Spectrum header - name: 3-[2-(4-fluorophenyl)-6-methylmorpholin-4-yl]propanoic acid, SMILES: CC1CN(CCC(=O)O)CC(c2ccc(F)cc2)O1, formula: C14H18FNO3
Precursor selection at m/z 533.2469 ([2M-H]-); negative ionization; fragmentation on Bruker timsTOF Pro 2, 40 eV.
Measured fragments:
MZ | 266.120 | 125.041 | 95.029
INTENSITY | 1.00 | 0.16 | 0.03
CCS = 222.2
